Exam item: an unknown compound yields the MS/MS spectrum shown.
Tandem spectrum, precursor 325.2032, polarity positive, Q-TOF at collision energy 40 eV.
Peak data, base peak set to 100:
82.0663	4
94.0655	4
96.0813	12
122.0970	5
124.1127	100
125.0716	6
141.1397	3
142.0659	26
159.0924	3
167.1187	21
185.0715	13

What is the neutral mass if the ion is [M+H]+? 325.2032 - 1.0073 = 324.1959 Da.
Candidates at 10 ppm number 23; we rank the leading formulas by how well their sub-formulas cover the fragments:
C19H24N4O +2.8 ppm, 98%
C9H22F2N10O +4.0 ppm, 98%
C16H25FN4O2 -0.7 ppm, 78%
C17H29N2O2P -2.3 ppm, 78%
C16H28N4OS -7.6 ppm, 78%
Candidate C19H24N4O preferred (+2.8 ppm, RDBE 10); candidates such as C9H22F2N10O achieve the same coverage only with more heteroatom kinds.
Interpreting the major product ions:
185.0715 C11H9N2O+, loss of C8H16N2
167.1187 C9H15N2O+, loss of C10H10N2
142.0659 C10H8N+, loss of C9H17N3O
125.0716 C6H9N2O+, loss of C13H16N2
124.1127 C8H14N+, loss of C11H11N3O
122.0970 C8H12N+, loss of C11H13N3O
96.0813 C6H10N+, loss of C13H15N3O
94.0655 C6H8N+, loss of C13H17N3O
82.0663 C5H8N+, loss of C14H17N3O
Identification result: 3-[1-(prop-2-en-1-yl)piperidin-4-yl]-1-[(quinolin-6-yl)methyl]urea (C19H24N4O) with SMILES C=CCN1CCC(NC(=O)NCc2ccc3ncccc3c2)CC1.
